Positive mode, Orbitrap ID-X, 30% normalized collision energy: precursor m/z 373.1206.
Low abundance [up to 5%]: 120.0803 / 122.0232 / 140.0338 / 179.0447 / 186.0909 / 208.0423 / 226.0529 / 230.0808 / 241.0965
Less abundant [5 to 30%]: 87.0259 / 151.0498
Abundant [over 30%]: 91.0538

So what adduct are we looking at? [M+H]+. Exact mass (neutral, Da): 372.1144. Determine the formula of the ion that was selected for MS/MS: C19H21N2O4S+. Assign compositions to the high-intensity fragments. 151.0498 C7H7N2O2+; 91.0538 C7H7+; 87.0259 C4H7S+. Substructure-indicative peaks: 91.0538 = benzyl/tropylium. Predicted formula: C19H20N2O4S. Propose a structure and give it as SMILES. O=C(CNC(=O)c1cccnc1OC1CCSC1)OCc1ccccc1.
